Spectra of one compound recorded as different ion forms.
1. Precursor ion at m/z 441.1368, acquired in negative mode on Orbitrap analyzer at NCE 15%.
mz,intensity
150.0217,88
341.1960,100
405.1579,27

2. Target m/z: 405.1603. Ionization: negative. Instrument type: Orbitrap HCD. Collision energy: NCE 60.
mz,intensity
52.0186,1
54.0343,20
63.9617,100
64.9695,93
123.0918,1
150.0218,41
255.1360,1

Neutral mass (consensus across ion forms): 406.1674 from 441.1368 as [M+Cl]-, 406.1676 from 405.1603 as [M-H]-
1. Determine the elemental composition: C19H26N4O4S
2. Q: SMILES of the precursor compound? n1(C)nc(CCC)cc1C(=O)Nc1ccc(CS(=O)(=O)N2CCOCC2)cc1
